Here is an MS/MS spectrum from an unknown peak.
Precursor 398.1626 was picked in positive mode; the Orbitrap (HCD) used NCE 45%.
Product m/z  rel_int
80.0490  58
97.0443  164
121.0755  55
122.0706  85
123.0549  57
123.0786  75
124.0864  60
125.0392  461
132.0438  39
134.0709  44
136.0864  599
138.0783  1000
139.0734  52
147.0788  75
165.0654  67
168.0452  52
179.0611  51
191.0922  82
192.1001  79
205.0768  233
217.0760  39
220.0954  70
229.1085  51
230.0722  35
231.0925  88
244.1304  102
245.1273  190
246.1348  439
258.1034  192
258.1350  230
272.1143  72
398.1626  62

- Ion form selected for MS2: [M+H]+
- Molecular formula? C20H20FN5O3
- Predicted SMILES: Cc1[nH]c(-n2nc(C3CC3)cc2NC(=O)COc2ccccc2F)nc(=O)c1C
